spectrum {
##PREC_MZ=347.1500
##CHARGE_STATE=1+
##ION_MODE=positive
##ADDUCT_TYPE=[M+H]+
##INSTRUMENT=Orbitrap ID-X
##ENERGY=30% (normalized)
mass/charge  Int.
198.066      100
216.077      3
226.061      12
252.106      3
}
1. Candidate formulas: C10H16F2N10O2 (+0.4 ppm), C20H18N4O2 (-0.7 ppm), C11H20FN8O2P (-1.0 ppm), C15H19ClN8 (+1.7 ppm), C16H27Cl2F3 (-4.2 ppm); 37 CHNOPSFCl formulas within 5 ppm
2. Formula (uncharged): C20H18N4O2
3. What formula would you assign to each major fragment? 226.061 C12H8N3O2+; 198.066 C11H8N3O+
4. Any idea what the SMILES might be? O=C(Cn1c(-c2nnco2)cc2ccccc21)NCCc1ccccc1
